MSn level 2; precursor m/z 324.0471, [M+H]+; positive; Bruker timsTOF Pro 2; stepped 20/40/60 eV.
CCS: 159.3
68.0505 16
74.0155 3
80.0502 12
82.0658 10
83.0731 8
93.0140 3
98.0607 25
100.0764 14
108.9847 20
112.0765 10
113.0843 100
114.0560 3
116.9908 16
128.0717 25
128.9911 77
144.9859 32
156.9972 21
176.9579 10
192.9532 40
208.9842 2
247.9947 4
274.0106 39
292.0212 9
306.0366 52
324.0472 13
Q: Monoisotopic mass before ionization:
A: 323.0394
Q: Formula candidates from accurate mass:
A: C12H15ClFNO4S (+1.2 ppm), C16H9F4NS (+2.0 ppm), C14H6FN7S (+2.7 ppm), C7H15F2N3O5S2 (-7.1 ppm); 88 CHNOPSFCl formulas within 10 ppm
Q: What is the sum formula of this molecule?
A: C12H15ClFNO4S
Q: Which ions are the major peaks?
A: 306.0366 C12H14ClFNO3S+, 128.9911 C6H3ClF+, 113.0843 C6H11NO+
Q: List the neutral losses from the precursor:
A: H2O (water) to 306.0366
Q: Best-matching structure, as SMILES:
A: COC1CC(CO)N(S(=O)(=O)c2ccc(F)cc2Cl)C1
Q: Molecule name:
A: [(2S,4S)-1-(2-chloro-4-fluorobenzenesulfonyl)-4-methoxypyrrolidin-2-yl]methanol
